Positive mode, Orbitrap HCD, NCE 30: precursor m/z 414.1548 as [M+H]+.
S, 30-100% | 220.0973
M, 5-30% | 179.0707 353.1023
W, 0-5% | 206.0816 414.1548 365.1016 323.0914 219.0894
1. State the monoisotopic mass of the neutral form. 413.1475
2. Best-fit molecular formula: C22H23NO7
3. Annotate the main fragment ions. 353.1023 C20H17O6+, 220.0973 C12H14NO3+, 179.0707 C10H11O3+
4. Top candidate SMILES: COc1ccc2c(c1OC)C(=O)OC2C1c2c(cc3c(c2OC)OCO3)CCN1C
5. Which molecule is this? noscapine
6. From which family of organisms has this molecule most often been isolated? Papaveraceae
